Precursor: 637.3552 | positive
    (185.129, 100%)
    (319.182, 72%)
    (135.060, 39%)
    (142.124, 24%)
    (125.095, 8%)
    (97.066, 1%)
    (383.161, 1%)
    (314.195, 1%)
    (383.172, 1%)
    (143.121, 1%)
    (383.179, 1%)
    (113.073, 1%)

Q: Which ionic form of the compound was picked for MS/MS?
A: [2M+H]+
Q: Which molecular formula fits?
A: C18H23FN2O2
Q: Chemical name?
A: 3-{7,7-dimethyl-2-oxabicyclo[3.2.0]heptan-6-yl}-1-(5-fluoro-2,3-dihydro-1H-inden-1-yl)urea
Q: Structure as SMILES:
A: c1cc(F)cc2c1C(NC(=O)NC1C3CCOC3C1(C)C)CC2
Q: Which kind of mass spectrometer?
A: Bruker timsTOF Pro 2
Q: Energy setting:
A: 40 eV
Q: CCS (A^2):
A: 258.0
